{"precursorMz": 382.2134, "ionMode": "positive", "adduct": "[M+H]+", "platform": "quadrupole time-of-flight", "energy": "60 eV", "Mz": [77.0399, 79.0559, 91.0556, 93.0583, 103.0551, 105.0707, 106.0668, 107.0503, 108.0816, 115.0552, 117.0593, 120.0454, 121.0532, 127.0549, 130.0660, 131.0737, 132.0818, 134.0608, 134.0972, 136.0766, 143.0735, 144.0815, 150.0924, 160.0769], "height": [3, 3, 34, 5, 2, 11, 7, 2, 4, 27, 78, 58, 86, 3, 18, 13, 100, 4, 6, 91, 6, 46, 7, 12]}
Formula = C22H27N3O3
Smiles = c1(NC2CCN(c3ccccc3OC)C2=O)ccccc1CN1CCOCC1
